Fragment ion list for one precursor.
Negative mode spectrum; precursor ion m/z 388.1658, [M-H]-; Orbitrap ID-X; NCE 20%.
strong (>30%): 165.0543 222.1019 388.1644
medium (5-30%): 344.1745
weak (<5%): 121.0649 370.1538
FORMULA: C23H23N3O3
SMILES: CC1=CCC(C(=O)O)C(C(=O)Nc2ccc(-c3cn4cccc(C)c4n3)cc2)C1
